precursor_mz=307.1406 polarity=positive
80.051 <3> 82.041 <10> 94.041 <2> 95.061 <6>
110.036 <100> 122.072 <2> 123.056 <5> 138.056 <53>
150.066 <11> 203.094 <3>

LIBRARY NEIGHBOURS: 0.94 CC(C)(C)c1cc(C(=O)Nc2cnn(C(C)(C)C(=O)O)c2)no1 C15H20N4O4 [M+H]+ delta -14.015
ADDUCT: [M+H]+
NEUTRAL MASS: 306.1328
CANDIDATE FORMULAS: C14H24ClFN2S (+0.2 ppm), C14H18N4O4 (+1.7 ppm), C15H14N8 (-2.7 ppm), C17H17F3N2 (-3.5 ppm); 28 CHNOPSFCl formulas within 10 ppm
FORMULA: C14H18N4O4
FRAGMENTS: 203.094 C10H11N4O+, 150.066 C7H8N3O+, 138.056 C7H8NO2+, 123.056 C6H7N2O+, 110.036 C4H4N3O+, 95.061 C5H7N2+, 82.041 C3H4N3+
GROUPS: carboxylic acid; amide; pyrazole
SMILES: CC(C)c1cc(C(=O)Nc2cnn(C(C)(C)C(=O)O)c2)no1
INSTRUMENT: Bruker timsTOF Pro 2
COLLISION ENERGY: 60 eV
CCS: 179.5
